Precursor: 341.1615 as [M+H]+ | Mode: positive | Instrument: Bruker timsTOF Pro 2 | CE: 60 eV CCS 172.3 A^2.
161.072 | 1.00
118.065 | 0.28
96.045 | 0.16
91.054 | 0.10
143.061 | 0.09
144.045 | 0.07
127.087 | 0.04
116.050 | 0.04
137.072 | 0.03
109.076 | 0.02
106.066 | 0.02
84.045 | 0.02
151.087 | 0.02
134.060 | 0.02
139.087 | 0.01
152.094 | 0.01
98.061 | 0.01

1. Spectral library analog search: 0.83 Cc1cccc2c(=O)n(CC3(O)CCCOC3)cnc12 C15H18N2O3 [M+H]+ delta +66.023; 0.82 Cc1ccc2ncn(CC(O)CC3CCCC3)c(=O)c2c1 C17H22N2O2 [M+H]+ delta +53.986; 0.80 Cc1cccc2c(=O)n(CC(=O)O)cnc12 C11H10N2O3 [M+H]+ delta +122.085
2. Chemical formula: C18H20N4O3
3. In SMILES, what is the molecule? Cc1cc(CN(C)C(=O)CCn2cnc3c(C)cccc3c2=O)no1
